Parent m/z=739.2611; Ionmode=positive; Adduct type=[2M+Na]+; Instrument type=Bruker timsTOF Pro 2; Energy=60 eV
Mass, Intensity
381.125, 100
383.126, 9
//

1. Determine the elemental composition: C19H22N2O3S
